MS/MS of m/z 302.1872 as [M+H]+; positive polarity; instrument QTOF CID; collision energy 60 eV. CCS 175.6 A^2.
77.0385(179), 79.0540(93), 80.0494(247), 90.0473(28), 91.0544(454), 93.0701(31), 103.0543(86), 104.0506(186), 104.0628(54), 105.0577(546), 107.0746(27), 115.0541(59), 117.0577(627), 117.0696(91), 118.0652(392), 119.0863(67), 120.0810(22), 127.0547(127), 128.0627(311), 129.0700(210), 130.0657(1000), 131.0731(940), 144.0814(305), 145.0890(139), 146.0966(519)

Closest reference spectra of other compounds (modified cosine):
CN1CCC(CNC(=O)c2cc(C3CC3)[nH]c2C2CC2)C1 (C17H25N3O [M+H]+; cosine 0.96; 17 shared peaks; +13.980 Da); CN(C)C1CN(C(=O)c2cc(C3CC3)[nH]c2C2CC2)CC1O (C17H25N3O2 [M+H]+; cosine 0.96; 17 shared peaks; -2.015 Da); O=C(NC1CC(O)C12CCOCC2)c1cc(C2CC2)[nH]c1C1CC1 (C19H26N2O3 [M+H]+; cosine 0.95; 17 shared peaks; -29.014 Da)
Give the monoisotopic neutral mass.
301.1790
Candidate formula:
C17H23N3O2
Fragment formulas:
146.0966 C10H12N+, 131.0731 C9H9N+, 130.0657 C9H8N+, 117.0577 C8H7N+, 105.0577 C7H7N+
Which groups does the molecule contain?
amide, lactam
SMILES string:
c1c(C2CC2)[nH]c(C2CC2)c1C(=O)N1CCCNC(=O)C1C
